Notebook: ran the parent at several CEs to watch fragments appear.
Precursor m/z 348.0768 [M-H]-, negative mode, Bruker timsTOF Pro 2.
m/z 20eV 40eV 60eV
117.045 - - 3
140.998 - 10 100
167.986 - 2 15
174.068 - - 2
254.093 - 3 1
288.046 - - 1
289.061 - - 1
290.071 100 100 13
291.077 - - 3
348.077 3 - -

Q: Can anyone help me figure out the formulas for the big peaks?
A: 290.071 C14H13ClN3O2-, 167.986 C7H3ClNO2-
Q: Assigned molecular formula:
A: C16H16ClN3O4
Q: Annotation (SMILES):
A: O=C(O)COc1ccc(NC(=O)c2cnn3c2CCCC3)cc1Cl
